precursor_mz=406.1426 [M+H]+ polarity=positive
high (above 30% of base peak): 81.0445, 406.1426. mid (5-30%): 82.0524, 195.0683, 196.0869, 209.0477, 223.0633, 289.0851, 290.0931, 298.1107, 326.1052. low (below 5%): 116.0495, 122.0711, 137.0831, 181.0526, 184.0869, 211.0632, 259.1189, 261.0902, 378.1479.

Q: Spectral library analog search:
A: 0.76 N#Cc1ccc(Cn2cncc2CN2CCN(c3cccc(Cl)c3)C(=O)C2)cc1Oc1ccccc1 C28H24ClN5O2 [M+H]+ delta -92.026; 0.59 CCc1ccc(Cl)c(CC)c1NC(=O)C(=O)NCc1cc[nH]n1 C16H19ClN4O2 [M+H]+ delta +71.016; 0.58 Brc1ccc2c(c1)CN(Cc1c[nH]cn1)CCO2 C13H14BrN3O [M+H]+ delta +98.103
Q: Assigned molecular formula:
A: C22H20ClN5O
Q: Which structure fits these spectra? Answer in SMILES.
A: N#Cc1ccc(Cn2cncc2CN2CCN(c3cccc(Cl)c3)C(=O)C2)cc1
Q: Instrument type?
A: Orbitrap ID-X
Q: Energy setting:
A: 20% (normalized)
